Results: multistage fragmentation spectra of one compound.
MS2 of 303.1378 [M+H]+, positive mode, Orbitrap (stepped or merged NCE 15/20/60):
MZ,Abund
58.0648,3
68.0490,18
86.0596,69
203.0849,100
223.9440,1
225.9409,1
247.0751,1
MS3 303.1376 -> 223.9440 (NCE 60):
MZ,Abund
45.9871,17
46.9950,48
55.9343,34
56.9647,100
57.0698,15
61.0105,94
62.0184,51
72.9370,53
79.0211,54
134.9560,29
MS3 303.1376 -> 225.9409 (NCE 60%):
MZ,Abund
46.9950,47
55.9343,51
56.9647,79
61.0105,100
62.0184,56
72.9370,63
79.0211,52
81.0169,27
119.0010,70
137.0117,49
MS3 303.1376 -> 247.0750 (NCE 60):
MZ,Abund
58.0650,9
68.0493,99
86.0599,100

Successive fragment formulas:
C13H23N2O4S+ -(C4H8)-> C9H15N2O4S+
What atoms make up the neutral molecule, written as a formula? C13H22N2O4S
2D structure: CC(C)(C)OC(=O)N1CC(O)CC1C(=O)N1CCSC1
